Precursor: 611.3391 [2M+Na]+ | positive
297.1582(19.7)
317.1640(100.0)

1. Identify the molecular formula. C16H23FN2O2
2. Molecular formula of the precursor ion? C32H46F2N4NaO4+
3. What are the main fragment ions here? 317.1640 C16H23FN2NaO2+
4. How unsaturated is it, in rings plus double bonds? 6
5. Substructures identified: amide, alcohol, piperidine
6. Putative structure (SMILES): C1CCN(C(=O)c2cc(C)n(C3CC3)c2C)CC1(F)CO
7. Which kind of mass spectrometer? Bruker timsTOF Pro 2
8. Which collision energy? 20/40/60 eV combined
9. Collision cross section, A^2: 251.5
